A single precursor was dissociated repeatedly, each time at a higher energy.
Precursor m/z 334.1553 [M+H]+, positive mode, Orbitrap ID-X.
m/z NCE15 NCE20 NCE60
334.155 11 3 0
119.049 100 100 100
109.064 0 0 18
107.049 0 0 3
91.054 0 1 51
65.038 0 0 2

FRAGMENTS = 119.049 C8H7O+, 91.054 C7H7+
FORMULA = C20H19N3O2
SMILES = Cc1ccccc1C(=O)Nc1ccccc1Cc1nc(C2CC2)no1
